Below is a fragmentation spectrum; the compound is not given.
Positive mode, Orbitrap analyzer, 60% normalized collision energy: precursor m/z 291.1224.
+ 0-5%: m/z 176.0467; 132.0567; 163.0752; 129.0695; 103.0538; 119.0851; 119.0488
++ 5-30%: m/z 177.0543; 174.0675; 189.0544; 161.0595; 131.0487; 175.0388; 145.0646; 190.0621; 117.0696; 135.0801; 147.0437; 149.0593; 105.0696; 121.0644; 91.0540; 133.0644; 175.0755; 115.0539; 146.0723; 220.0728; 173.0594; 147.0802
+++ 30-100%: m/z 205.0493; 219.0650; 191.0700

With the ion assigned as [M+H]+, the free molecule has mass 291.1224 - 1.0073 = 290.1151.
A 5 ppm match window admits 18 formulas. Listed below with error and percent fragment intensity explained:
C16H18O5 -1.0 ppm, 100%
C7H20FN4O5P -1.4 ppm, 88%
C9H15FN6O4 +4.3 ppm, 93%
Formula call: C16H18O5 | -1.0 ppm | RDBE 8
How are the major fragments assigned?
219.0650 C12H11O4+, loss of C4H8O
205.0493 C11H9O4+, loss of C5H10O
191.0700 C11H11O3+, loss of C5H8O2
177.0543 C10H9O3+, loss of C6H10O2
174.0675 C11H10O2+, loss of C5H9O3
Identify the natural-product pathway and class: Shikimates and Phenylpropanoids; Coumarins; Simple coumarins
Where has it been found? Toddalia asiatica
Identity: (-)-Toddanol, C16H18O5, structure C=C(C)C(O)Cc1c(OC)cc2oc(=O)ccc2c1OC.
